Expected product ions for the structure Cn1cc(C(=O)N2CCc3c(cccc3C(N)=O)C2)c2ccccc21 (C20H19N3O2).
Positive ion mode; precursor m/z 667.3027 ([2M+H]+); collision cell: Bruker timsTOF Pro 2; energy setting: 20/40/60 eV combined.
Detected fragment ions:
mid-size peaks, 5-30%	158.061 [C10H8NO+], 203.082 [C11H11N2O2+], 274.123 [C19H16NO+], 317.129 [C20H17N2O2+]
big peaks, above 30% of base peak	334.156 [C20H20N3O2+]
Ion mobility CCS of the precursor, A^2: 243.2
